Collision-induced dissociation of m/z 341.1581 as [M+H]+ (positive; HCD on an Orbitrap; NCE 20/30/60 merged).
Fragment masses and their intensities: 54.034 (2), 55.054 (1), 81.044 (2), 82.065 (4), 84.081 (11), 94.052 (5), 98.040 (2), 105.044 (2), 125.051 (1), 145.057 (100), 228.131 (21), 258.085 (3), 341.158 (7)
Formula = C16H19F3N4O
Smiles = Fc1cccnc1OC1CCN(Cc2cnn(CC(F)F)c2)CC1
